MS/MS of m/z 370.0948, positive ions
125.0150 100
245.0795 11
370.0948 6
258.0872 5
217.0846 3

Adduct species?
[M+H]+
Molecular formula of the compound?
C19H16ClN3O3
What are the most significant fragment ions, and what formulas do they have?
258.0872 C13H12N3O3+; 245.0795 C12H11N3O3+; 125.0150 C7H6Cl+
Key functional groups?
benzene ring; aryl chloride
Give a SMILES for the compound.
c1c(-n2ccnc(NCc3ccccc3Cl)c2=O)ccc2c1OCCO2
Instrument:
Orbitrap ID-X
Energy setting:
NCE 45%
